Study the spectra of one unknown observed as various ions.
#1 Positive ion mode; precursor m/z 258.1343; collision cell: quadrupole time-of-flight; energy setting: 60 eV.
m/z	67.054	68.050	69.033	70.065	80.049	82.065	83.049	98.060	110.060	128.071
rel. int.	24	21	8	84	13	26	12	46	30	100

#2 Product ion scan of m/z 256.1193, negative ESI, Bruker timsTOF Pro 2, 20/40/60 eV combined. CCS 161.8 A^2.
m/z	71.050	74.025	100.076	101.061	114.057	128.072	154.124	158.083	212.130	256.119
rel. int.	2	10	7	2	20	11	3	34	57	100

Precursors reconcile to 257.1270 from 258.1343 as [M+H]+, 257.1266 from 256.1193 as [M-H]-.
FORMULA: C12H19NO5
FRAGMENTS: from the [M-H]- precursor, 212.130 C11H18NO3-, 158.083 C7H12NO3-, 128.072 C6H10NO2-, 114.057 C5H8NO2-, 74.025 C2H4NO2-
NAME: 1-{2-[(oxolan-2-yl)methoxy]acetyl}pyrrolidine-3-carboxylic acid
SMILES: O=C(O)C1CCN(C(=O)COCC2CCCO2)C1
